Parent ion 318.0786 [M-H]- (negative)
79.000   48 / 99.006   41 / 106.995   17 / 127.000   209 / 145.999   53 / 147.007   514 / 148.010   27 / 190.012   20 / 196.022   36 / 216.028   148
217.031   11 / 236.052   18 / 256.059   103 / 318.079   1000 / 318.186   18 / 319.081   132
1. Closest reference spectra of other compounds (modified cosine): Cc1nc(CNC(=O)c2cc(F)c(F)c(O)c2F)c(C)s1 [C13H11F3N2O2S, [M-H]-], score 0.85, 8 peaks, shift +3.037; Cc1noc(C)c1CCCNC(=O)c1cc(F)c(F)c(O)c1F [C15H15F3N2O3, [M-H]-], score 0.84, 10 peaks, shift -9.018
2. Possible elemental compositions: C14H16F3NO2S (+1.5 ppm), C8H18FN3O7S (+2.9 ppm), C10H12F3N7S (+10.0 ppm); 67 CHNOPSFCl formulas within 10 ppm
3. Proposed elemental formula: C14H16F3NO2S
4. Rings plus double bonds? 6
5. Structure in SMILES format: CCSC1CCC(NC(=O)c2cc(F)c(F)c(O)c2F)C1
6. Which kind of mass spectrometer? Bruker timsTOF Pro 2
7. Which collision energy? stepped 20/40/60 eV
8. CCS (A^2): 175.9
